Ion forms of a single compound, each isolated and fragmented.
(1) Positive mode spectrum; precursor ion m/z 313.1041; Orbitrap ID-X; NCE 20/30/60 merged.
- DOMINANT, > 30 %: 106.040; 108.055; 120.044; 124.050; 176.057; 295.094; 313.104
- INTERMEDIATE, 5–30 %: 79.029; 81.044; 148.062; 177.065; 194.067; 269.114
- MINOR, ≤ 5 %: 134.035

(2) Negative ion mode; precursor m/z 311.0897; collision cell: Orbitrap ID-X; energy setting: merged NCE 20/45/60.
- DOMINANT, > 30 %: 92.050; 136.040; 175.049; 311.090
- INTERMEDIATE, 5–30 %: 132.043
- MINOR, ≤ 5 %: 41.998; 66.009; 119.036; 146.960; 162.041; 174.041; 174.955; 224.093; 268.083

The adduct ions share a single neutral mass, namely 312.0968 from 313.1041 as [M+H]+, 312.0970 from 311.0897 as [M-H]-.
{"formula": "C14H12N6O3", "fragments": "from the [M+H]+ precursor, 295.094 C14H11N6O2+, 269.114 C13H13N6O+, 177.065 C7H7N5O+, 176.057 C7H6N5O+, 120.044 C7H6NO+", "class": "Organoheterocyclic compounds / Pteridines and derivatives", "smiles": "Nc1nc(=O)c2nc(CNc3ccc(C(=O)O)cc3)cnc2[nH]1", "name": "4-[(2-amino-4-hydroxypteridin-6-yl)methylamino]benzoic acid"}
